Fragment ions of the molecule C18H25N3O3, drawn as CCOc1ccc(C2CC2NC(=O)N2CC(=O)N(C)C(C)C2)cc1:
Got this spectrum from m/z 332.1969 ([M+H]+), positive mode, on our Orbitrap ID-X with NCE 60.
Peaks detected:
large [over 30%]: [42.034	70.065	105.069	107.049	127.086	133.064]
medium [5 to 30%]: [58.065	72.080	79.054	99.091]
small [up to 5%]: [41.038	103.054]
